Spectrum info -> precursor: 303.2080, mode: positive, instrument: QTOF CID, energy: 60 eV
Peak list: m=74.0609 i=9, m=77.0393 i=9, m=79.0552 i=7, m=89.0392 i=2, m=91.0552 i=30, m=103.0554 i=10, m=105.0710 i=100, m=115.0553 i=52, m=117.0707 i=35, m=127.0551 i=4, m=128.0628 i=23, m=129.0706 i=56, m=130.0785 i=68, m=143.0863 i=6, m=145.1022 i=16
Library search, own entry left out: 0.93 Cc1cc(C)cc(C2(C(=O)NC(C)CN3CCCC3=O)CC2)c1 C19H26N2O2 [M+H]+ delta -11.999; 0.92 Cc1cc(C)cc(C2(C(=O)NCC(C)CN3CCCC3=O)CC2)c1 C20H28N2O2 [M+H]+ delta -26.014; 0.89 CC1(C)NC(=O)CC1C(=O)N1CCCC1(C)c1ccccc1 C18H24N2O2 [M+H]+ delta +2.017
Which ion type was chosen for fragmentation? [M+H]+
Formulas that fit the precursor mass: C18H26N2O2 (+4.3 ppm), C23H26 (-9.0 ppm), C11H23FN8O (+9.4 ppm); 13 CHNOPSFCl formulas within 10 ppm
Which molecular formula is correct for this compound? C18H26N2O2
Key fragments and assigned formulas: 130.0785 C10H10+, 129.0706 C10H9+, 117.0707 C9H9+, 115.0553 C9H7+, 105.0710 C8H9+
Informative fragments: 91.0552 = benzyl/tropylium, 77.0393 = phenyl
RDBE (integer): 7
SMILES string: C1(N(C(=O)C(N)COC)C2CC2)CC(c2ccccc2C)C1
